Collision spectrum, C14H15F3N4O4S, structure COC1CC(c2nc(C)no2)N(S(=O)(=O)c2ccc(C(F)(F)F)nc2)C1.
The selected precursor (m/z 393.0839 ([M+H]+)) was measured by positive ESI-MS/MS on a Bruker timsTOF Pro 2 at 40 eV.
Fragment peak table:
Peak	m/z	intensidad	asignación
1	67.042	3.5	C4H5N+
2	68.050	2.8	C4H6N+
3	99.068	7.8
4	146.022	74.5	C6H3F3N+
5	209.983	12.4	C6H3F3NO2S+
6	277.026	100.0	C10H8F3N2O2S+
7	279.028	10.5
8	309.051	15.9	C11H12F3N2O3S+
